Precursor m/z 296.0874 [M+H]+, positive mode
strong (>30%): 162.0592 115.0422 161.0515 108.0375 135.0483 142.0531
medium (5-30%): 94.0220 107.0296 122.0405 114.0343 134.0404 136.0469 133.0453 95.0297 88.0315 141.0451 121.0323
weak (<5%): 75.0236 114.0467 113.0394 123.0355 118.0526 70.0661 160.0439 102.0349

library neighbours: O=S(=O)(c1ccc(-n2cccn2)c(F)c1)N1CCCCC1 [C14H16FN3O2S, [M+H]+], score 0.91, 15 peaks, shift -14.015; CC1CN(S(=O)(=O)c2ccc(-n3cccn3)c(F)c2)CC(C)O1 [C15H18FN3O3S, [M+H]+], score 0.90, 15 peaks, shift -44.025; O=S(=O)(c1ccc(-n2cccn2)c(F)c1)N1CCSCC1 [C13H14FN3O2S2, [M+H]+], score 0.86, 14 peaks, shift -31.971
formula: C13H14FN3O2S
smiles: CC1(NS(=O)(=O)c2ccc(-n3cccn3)c(F)c2)CC1
instrument: Bruker timsTOF Pro 2
collision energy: 60 eV
